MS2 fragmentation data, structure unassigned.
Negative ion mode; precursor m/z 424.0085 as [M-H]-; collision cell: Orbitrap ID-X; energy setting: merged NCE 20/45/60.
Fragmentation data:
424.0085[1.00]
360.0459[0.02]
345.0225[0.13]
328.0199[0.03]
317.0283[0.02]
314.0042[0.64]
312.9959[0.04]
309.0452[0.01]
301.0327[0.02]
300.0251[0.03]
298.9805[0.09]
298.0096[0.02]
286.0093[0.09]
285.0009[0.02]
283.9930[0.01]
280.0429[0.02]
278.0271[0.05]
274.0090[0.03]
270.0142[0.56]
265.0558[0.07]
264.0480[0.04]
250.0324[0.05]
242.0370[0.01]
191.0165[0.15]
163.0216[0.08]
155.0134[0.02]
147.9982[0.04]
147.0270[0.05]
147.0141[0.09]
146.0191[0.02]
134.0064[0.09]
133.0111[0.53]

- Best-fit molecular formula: C18H16ClNO5S2
- Which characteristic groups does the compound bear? ester, methoxy, aniline nitrogen, sulfonamide, benzene ring, thiophene, aryl chloride
- Candidate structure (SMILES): COC(=O)c1sc2ccccc2c1S(=O)(=O)Nc1cc(C)c(Cl)cc1OC
